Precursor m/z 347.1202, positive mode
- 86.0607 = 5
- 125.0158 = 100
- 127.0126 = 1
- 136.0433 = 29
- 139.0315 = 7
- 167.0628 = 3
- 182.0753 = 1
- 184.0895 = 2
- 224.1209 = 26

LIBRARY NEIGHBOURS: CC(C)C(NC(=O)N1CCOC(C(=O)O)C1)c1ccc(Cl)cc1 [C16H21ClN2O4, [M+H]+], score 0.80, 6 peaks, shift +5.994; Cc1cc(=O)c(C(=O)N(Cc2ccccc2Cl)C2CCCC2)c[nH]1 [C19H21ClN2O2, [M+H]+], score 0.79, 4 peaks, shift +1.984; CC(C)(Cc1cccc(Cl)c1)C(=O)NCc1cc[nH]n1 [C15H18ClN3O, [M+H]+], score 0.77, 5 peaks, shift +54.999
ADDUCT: [M+H]+
CANDIDATE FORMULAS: C15H23ClN2O3S (+3.3 ppm), C9H24ClN6O2PS (+6.3 ppm), C16H24ClO4P (+8.2 ppm), C12H25Cl2FN4S (-9.2 ppm); 88 CHNOPSFCl formulas within 10 ppm
FORMULA: C15H23ClN2O3S
FRAGMENTS: 224.1209 C13H19ClN+; 139.0315 C8H8Cl+; 136.0433 C4H10NO2S+; 125.0158 C7H6Cl+; 86.0607 C4H8NO+
SMILES: CC(C)(NS(C)(=O)=O)C(=O)NCC(C)(C)c1ccccc1Cl
INSTRUMENT: Bruker timsTOF Pro 2
COLLISION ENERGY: 40 eV
CCS: 174.6
